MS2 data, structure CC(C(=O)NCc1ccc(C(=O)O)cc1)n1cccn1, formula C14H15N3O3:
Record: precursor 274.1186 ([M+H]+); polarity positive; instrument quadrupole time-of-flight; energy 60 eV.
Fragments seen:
{68.049, 5} (C4H6N+)
{69.045, 8} (C3H5N2+)
{77.039, 44} (C6H5+)
{79.054, 9} (C6H7+)
{95.061, 24} (C5H7N2+)
{107.049, 100} (C7H7O+)
{135.044, 11} (C8H7O2+)
CCS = 168.1
